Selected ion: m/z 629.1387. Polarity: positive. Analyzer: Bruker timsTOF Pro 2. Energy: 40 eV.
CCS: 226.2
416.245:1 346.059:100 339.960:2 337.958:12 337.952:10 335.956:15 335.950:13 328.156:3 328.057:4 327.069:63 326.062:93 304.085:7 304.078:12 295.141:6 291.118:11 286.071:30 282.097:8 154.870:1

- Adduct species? [2M+Na]+
- exact_mass_neutral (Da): 303.0741
- Provide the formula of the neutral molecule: C13H15F2NO3S
